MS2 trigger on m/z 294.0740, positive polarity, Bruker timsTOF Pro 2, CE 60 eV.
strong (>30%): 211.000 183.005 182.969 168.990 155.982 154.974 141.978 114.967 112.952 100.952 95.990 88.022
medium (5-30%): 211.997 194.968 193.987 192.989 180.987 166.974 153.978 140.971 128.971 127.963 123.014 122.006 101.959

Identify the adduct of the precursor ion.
[M+H]+
Elemental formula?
C13H15N3OS2
Name:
2-(diethylamino)-N-(prop-2-yn-1-yl)thieno[2,3-d][1,3]thiazole-5-carboxamide
Translate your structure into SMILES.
c1c(C(=O)NCC#C)sc2nc(N(CC)CC)sc12
